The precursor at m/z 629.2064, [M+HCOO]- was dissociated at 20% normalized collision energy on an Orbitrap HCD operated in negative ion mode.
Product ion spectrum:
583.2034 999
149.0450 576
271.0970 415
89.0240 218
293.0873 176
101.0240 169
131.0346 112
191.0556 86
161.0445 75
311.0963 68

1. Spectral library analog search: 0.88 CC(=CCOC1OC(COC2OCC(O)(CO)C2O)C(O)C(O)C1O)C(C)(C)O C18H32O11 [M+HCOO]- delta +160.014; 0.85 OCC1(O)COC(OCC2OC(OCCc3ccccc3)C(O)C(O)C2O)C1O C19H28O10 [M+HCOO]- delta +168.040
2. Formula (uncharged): C27H36O14
3. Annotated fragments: 583.2034 C27H35O14-; 271.0970 C16H15O4-; 149.0450 C5H9O5-
4. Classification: Organoheterocyclic compounds > Benzopyrans
5. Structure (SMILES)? C1(O)C(OCC2OC(OC(C)(C)C3Cc4c(cc5oc(C)cc(=O)c5c4OC)O3)C(O)C(O)C2O)OCC1(O)CO
